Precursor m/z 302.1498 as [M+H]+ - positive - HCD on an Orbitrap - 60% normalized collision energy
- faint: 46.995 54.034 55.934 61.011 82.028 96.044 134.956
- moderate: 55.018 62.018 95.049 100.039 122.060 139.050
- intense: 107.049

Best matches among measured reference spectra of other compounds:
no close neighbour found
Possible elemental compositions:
C16H19N3O3 (-0.4 ppm), C12H23F3NO2P (+2.2 ppm), C9H19N9OS (-2.7 ppm), C11H22F3N3OS (-3.5 ppm), C11H19F4N3O2 (+3.9 ppm); 15 CHNOPSFCl formulas within 5 ppm
Provide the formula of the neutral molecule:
C16H19N3O3
Contained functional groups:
amide, methoxy, benzene ring, pyrimidine
Canonical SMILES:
CCCOc1ccc(CNC(=O)c2cnc(OC)nc2)cc1
Exam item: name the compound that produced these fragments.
2-METHOXY-N-[(4-PROPOXYPHENYL)METHYL]PYRIMIDINE-5-CARBOXAMIDE
